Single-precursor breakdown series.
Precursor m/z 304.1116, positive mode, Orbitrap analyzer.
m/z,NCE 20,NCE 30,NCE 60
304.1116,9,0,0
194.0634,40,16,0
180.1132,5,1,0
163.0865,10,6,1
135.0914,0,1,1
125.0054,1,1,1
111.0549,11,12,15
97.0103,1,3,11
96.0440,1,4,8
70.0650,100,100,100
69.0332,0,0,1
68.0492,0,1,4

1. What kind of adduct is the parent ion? [M+H]+
2. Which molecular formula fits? C15H17N3O2S
3. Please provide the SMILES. Cc1ccc(OC2CCN(C(=O)Cc3cccs3)C2)nn1
